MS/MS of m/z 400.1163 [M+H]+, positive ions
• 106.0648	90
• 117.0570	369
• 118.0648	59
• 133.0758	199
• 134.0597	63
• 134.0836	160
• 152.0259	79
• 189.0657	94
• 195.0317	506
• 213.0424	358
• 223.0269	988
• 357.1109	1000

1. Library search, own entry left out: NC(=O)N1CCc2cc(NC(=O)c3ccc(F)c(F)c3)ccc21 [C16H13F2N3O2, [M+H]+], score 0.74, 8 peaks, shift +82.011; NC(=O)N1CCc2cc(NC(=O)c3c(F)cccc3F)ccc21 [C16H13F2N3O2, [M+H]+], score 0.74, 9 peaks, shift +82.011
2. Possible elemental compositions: C19H18ClN5O3 (-2.0 ppm), C9H19Cl2F4N9 (+3.4 ppm), C12H24Cl2N7O2P (-4.0 ppm); 85 CHNOPSFCl formulas within 5 ppm
3. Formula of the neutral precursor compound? C19H18ClN5O3
4. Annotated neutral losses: CHNO (isocyanic acid) to 357.1109
5. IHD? 13
6. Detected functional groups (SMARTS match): amide, urea, benzene ring, aryl chloride
7. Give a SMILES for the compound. NC(=O)N1CCc2cc(NC(=O)c3cc(N4CCNC4=O)ccc3Cl)ccc21
8. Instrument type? Orbitrap ID-X
9. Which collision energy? stepped or merged NCE 15/20/60
